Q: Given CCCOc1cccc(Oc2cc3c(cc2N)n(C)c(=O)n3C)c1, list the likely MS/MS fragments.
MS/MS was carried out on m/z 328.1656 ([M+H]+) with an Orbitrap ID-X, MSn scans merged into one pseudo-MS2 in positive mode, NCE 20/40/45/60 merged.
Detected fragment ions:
{"moz": [177.090,162.066,121.040,134.071,328.164,192.077,285.111,80.049,164.082,107.060,176.082],
 "h": [100,52,24,22,17,8,6,6,6,5,4],
 "label": ["C9H11N3O+","C8H8N3O+","","C7H8N3+","C18H22N3O3+","C9H10N3O2+","C15H15N3O3+","","C8H10N3O+","","C9H10N3O+"]}
